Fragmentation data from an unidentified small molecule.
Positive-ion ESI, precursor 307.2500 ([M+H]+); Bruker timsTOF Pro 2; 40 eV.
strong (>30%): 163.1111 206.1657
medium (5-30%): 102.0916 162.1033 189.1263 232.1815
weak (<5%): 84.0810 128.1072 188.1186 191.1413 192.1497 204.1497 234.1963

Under [M+H]+, neutral M equals 307.2500 - 1.0073 = 306.2427 Da.
10 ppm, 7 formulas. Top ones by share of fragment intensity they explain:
C14H31FN4O2 -1.2 ppm, 16%
C17H30N4O +2.5 ppm, 99%
C15H35N2O2P -2.9 ppm, 75%
C16H35ClN2O -3.5 ppm, 71%
C10H27FN10 +7.5 ppm, 95%
Best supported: C17H30N4O, mass error +2.5 ppm, RDBE 5.
Peak-by-peak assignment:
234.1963 C14H24N3+, loss of C3H7NO
232.1815 C14H22N3+, loss of C3H9NO
206.1657 C12H20N3+, loss of C5H11NO
204.1497 C12H18N3+, loss of C5H13NO
162.1033 C9H12N3+, loss of C8H19NO
102.0916 C5H12NO+, loss of C12H19N3
84.0810 C5H10N+, loss of C12H21N3O
With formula C17H30N4O, the structure that explains the spectrum is Cc1nc(N2CCN(CCCO)CC2)nc(C)c1CC(C)C.
